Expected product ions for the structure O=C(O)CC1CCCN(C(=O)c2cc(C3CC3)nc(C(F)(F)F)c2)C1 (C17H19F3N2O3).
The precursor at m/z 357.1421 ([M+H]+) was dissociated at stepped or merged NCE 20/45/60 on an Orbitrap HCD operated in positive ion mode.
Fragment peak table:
<MZ>65.0386 81.0700 91.0542 96.0808 117.0574 118.0652 142.0866 148.0559 153.0386 166.0466 168.0623 186.0528 186.0727 187.0607 188.0685 196.0572 214.0478 216.0635 339.1311 357.1414</MZ>
<h>0.06 0.04 0.21 0.04 0.15 0.03 0.04 0.08 0.07 0.10 0.13 0.50 0.23 0.07 0.51 0.06 1.00 0.07 0.23 0.80</h>
<ann>"C5H5+" "C6H9+" "C7H7+" "C6H10N+" "C8H7N+" "C8H8N+" "C7H12NO2+" "C9H7FN+" "C8H5F2N+" "C9H6F2N+" "C9H8F2N+" "C9H7F3N+" "" "C9H8F3N+" "C9H9F3N+" "C10H8F2NO+" "C10H7F3NO+" "C10H9F3NO+" "C17H18F3N2O2+" "C17H20F3N2O3+"</ann>
